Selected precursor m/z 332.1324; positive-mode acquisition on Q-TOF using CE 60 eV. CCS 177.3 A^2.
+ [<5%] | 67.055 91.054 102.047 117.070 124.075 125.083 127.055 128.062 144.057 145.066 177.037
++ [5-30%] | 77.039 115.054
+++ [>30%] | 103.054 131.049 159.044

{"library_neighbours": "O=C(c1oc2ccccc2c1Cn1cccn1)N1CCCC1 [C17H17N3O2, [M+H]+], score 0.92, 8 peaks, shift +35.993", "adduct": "[M+H]+", "formula": "C18H21NO3S", "precursor_ion": "C18H22NO3S+", "fragments": "159.044 C10H7O2+, 131.049 C9H7O+, 103.054 C8H7+", "smiles": "CSCc1c(C(=O)N2CCOC3CCCC32)oc2ccccc12"}
